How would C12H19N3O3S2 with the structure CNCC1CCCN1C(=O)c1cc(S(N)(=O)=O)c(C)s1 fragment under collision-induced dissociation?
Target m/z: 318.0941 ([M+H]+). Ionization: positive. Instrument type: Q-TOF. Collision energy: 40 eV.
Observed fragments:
84.081:3 94.996:10 122.990:3 138.986:2 158.958:4 186.953:37 203.980:100 206.064:6 222.059:9 270.026:2 287.052:65
CCS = 178.3
